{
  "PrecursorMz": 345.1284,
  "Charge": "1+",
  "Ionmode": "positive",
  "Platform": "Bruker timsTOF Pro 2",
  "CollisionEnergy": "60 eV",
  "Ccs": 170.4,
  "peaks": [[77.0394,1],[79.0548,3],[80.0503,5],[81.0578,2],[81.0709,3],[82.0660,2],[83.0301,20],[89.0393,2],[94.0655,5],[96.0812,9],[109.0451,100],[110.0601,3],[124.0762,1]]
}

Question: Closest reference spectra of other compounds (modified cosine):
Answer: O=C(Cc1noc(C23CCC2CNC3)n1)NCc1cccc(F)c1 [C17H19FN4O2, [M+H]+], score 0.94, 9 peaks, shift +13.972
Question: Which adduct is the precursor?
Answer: [M+H]+
Question: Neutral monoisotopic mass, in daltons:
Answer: 344.1206
Question: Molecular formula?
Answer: C15H21FN2O4S
Question: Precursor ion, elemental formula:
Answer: C15H22FN2O4S+
Question: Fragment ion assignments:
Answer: 109.0451 C7H6F+; 96.0812 C6H10N+; 94.0655 C6H8N+
Question: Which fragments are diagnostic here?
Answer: 109.0451 = fluorobenzyl
Question: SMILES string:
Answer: CNC(=O)CC1(O)CCCN(S(=O)(=O)c2cccc(F)c2C)C1
